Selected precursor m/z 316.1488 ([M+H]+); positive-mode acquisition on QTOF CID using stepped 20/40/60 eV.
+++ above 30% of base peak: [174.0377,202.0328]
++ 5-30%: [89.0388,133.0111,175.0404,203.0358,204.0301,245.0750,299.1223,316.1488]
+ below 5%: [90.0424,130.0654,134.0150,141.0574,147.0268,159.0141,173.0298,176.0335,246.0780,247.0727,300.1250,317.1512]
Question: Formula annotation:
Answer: C17H21N3OS
Question: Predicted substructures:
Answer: amide, secondary amine, benzene ring, piperazine, thiazole
Question: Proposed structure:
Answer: Cc1nc(-c2ccc(C(=O)N3CCNC(C)(C)C3)cc2)cs1
